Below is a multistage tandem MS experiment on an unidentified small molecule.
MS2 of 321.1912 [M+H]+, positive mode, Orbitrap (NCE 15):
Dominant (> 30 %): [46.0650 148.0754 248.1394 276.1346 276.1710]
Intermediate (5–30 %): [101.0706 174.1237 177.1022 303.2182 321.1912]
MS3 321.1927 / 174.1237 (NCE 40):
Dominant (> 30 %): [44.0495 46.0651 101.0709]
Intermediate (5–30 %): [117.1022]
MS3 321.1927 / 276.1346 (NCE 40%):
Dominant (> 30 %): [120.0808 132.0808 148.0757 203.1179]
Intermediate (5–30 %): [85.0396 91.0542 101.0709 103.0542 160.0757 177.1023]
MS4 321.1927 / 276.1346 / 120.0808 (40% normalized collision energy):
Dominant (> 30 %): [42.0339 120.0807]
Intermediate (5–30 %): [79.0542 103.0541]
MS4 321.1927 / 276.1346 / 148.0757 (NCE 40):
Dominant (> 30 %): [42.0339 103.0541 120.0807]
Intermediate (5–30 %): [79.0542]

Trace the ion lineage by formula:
C16H25N4O3+, minus C9H9NO gives C7H16N3O2+
C16H25N4O3+, minus C2H7N gives C14H18N3O3+, minus C6H8N2O3 gives C8H10N+
C16H25N4O3+, minus C2H7N gives C14H18N3O3+, minus C5H8N2O2 gives C9H10NO+
{"formula": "C16H24N4O3", "smiles": "CC(NC(=O)CNC(C)(C(N)=O)c1ccccc1)C(=O)N(C)C"}
